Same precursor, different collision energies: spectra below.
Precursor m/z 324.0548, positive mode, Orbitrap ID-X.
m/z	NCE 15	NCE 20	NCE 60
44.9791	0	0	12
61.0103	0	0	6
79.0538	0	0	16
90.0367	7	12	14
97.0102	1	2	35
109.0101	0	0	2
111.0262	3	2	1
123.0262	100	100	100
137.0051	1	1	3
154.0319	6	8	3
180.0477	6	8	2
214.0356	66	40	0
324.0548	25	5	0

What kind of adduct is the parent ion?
[M+H]+
Main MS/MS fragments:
214.0356 C9H12NOS2+; 123.0262 C7H7S+; 97.0102 C5H5S+; 90.0367 C3H8NS+; 44.9791 CHS+
Based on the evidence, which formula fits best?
C15H17NOS3
Any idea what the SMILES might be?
O=C(Cc1cccs1)N1CCSC(c2cccs2)CC1
